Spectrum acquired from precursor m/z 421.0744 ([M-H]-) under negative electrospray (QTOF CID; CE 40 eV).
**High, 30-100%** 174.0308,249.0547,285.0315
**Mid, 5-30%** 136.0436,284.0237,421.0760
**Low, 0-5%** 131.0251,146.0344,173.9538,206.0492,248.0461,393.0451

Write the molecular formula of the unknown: C18H19ClN4O4S. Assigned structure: CCN(CC)S(=O)(=O)c1cc(C(=O)Nc2ccc3[nH]c(=O)[nH]c3c2)ccc1Cl.
